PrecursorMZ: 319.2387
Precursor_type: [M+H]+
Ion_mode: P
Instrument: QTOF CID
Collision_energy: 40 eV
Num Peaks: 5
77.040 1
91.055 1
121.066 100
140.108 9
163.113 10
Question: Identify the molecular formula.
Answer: C19H30N2O2
Question: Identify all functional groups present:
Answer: amide; tertiary amine; benzene ring; piperidine
Question: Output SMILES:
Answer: CCCOc1ccc(CNC(=O)C2CCN(C)C(C)C2)c(C)c1
